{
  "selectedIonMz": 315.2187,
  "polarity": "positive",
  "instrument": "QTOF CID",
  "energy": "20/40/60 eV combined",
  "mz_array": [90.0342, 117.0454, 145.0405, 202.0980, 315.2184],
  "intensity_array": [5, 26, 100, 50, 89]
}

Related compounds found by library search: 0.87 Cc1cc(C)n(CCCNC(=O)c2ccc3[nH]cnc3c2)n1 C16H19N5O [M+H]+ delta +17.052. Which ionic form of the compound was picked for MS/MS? [M+H]+. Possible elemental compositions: C18H26N4O (+2.4 ppm), C17H30O5 (+6.7 ppm), C11H23FN10 (+7.3 ppm), C15H30N4OS (-8.3 ppm); 13 CHNOPSFCl formulas within 10 ppm. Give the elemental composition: C18H26N4O. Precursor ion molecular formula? C18H27N4O+. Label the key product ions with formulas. 202.0980 C11H12N3O+; 145.0405 C8H5N2O+; 117.0454 C7H5N2+. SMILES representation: CC1CC(C)CN(CCCNC(=O)c2cccc3[nH]ncc23)C1.
